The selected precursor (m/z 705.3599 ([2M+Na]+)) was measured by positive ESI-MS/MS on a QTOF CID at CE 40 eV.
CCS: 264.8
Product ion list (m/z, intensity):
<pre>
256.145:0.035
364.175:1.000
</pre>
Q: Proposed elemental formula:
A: C18H23N5O2
Q: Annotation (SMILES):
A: Cc1cc(C(=O)Nc2ccccc2C(=O)N2CCCN(C)CC2)[nH]n1
